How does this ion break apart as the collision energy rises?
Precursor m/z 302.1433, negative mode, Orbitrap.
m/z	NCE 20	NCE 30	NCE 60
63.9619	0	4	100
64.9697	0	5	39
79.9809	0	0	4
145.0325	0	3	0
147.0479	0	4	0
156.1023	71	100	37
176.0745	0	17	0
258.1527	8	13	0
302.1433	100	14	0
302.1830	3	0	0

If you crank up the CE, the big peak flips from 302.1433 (C14H24NO4S-) to 63.9619 (O2S-).
Give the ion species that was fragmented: [M-H]-. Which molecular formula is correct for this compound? C14H25NO4S. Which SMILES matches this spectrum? O=C(O)CCC1CCCN(S(=O)(=O)CCC2CCC2)C1.
